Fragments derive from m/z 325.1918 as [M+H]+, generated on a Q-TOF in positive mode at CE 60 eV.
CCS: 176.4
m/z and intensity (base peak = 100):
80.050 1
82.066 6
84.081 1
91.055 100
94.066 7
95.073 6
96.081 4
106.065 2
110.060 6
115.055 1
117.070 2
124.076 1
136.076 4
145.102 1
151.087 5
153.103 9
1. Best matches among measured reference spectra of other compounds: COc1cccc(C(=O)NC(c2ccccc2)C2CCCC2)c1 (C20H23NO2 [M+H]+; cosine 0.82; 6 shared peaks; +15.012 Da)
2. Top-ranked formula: C20H24N2O2
3. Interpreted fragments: 153.103 C8H13N2O+, 151.087 C8H11N2O+, 136.076 C8H10NO+, 110.060 C6H8NO+, 95.073 C6H9N+, 94.066 C6H8N+, 91.055 C7H7+, 82.066 C5H8N+
4. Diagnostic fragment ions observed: 91.055 = benzyl/tropylium
5. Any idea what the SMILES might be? O=C(C1CCCC1c1ccccc1)N1CCC(c2ncco2)CC1
